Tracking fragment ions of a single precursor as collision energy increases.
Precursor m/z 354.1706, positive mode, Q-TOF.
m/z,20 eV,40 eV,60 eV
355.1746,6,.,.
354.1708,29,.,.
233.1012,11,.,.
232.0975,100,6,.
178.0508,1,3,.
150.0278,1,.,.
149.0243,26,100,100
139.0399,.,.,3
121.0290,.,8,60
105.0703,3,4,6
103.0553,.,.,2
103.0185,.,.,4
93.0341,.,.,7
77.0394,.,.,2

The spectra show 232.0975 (C13H14NO3+) as the strongest signal at low energy, with 149.0243 (C8H5O3+) taking its place at high energy.
{"adduct": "[M+H]+", "fragments": "232.0975 C13H14NO3+; 149.0243 C8H5O3+; 121.0290 C7H5O2+", "formula": "C21H23NO4", "smiles": "O=C(O)c1ccc(C(=O)N2CCC(OCCc3ccccc3)CC2)cc1"}
